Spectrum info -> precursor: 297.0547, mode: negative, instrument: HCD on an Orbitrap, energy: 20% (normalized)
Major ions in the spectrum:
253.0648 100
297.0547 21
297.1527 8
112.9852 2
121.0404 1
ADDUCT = [M-H]-
NEUTRAL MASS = 298.0623
PRECURSOR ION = C12H13N2O5S-
FORMULA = C12H14N2O5S
GROUPS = carboxylic acid, amide, sulfone, pyridine
SMILES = O=C(NC1CCCS(=O)(=O)C1)c1ccc(C(=O)O)nc1
